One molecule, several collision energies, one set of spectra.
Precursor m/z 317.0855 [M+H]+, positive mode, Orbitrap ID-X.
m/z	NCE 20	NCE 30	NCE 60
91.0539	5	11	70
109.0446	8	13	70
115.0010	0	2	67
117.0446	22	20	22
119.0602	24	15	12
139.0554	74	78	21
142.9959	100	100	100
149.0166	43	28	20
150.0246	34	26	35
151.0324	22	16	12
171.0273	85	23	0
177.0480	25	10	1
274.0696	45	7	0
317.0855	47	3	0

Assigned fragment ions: 171.0273 C8H8FOS+; 139.0554 C8H8FO+; 109.0446 C7H6F+; 91.0539 C7H7+
So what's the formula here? C15H13FN4OS
Q: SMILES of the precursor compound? Fc1ccccc1OCCSc1nnnn1-c1ccccc1
